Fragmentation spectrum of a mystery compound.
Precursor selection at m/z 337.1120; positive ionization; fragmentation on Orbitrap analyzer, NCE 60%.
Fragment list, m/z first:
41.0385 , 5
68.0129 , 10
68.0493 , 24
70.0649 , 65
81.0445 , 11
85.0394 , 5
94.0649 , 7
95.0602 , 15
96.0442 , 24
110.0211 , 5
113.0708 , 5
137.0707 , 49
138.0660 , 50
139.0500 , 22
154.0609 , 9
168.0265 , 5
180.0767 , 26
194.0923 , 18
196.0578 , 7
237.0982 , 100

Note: [M+H]+ assumed; M = 337.1120 - 1.0073 = 336.1047 Da.
Elemental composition C12H15F3N4O4 (+0.5 ppm, RDBE 6), picked from 41 formulas within 5 ppm.
Annotated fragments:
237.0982 C10H13N4O3+, loss of C2H3F3O
194.0923 C9H12N3O2+, loss of C3H4F3NO2
180.0767 C8H10N3O2+, loss of C4H6F3NO2
139.0500 C6H7N2O2+, loss of C6H9F3N2O2
138.0660 C6H8N3O+, loss of C6H8F3NO3
96.0442 C5H6NO+, loss of C7H10F3N3O3
95.0602 C5H7N2+, loss of C7H9F3N2O4
70.0649 C4H8N+, loss of C8H8F3N3O4; pyrrolinium (proline/pyrrolidine immonium)
68.0493 C4H6N+, loss of C8H10F3N3O4
Suggested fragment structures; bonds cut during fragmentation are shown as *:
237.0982 *C(=O)NC1CCN(c2cc(=O)n(C)c(=O)[nH]2)C1
194.0923 *C1CCN(c2cc(=O)n(C)c(=O)[nH]2)C1
139.0500 *COC(=O)NC1CCN(*)C1
70.0649 *C1CCN(*)C1
What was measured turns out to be c1(=O)cc(N2CCC(NC(=O)OCC(F)(F)F)C2)[nH]c(=O)n1C, i.e. C12H15F3N4O4.
